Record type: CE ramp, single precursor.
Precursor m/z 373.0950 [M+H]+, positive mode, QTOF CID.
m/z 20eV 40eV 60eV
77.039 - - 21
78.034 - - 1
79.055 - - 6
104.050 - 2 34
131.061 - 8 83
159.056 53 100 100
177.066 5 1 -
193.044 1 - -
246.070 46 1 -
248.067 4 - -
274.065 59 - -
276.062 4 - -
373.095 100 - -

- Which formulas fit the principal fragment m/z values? 274.065 C13H12N3O2S+, 246.070 C12H12N3OS+
- Identify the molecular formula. C15H15F3N4O2S
- Resolved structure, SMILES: Cc1ccn2cc(C(=O)N3CSCC3C(=O)NCC(F)(F)F)nc2c1
